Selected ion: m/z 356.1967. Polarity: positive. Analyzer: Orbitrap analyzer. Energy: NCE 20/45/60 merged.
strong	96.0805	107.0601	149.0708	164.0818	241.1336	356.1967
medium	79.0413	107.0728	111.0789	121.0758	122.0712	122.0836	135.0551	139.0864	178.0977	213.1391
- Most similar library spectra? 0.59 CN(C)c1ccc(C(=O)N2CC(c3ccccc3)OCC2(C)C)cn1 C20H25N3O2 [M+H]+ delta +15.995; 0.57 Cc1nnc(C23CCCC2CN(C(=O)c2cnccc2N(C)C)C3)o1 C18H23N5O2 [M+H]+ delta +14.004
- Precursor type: [M+H]+
- Formulas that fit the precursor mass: C18H27F2N3S (+0.1 ppm), C20H25N3O3 (-0.5 ppm), C20H28ClF2N (+4.5 ppm); 19 CHNOPSFCl formulas within 5 ppm
- Molecular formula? C20H25N3O3
- Formula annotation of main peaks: 241.1336 C15H17N2O+, 164.0818 C8H10N3O+, 149.0708 C8H9N2O+, 122.0836 C7H10N2+, 107.0601 C6H7N2+
- Functional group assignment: amide, methoxy, benzene ring, pyridine
- Enter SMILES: COCC1(CNC(=O)c2cnccc2N(C)C)OCCc2ccccc21
